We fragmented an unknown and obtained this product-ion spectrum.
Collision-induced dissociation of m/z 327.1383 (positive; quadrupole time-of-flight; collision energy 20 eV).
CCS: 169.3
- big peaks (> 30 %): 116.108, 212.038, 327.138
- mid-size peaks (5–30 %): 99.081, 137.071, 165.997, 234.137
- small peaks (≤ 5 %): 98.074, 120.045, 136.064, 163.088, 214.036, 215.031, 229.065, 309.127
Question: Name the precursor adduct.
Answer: [M+H]+
Question: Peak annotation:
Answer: 212.038 C9H10NO3S+, 116.108 C6H14NO+, 99.081 C6H11O+
Question: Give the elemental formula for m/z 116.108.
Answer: C6H14NO+
Question: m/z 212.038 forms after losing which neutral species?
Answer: C6H13NO
Question: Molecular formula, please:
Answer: C15H22N2O4S
Question: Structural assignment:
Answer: CCS(=O)(=O)Nc1ccccc1C(=O)NC(C)C1CCCO1
